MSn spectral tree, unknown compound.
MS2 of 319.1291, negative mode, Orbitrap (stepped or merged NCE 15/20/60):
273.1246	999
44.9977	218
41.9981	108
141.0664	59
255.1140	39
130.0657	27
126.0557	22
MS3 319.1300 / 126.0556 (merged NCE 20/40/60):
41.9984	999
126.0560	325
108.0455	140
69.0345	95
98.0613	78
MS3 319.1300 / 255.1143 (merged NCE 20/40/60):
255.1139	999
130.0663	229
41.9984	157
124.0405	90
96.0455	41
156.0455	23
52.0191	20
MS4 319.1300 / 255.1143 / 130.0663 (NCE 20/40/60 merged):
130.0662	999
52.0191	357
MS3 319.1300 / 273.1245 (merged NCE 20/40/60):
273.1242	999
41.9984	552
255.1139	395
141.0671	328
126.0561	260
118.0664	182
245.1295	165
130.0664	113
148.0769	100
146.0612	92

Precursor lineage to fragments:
C16H19N2O5-, minus C10H11NO3 gives C6H8NO2-
C16H19N2O5-, minus CH4O3 gives C15H15N2O2-, minus C6H7NO2 gives C9H8N-
C16H19N2O5-, minus CH2O2 gives C15H17N2O3-
1. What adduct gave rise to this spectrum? [M+HCOO]-
2. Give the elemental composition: C15H18N2O3
3. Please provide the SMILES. C1CNC(=O)CC1C(=O)NC1c2ccccc2CC1O
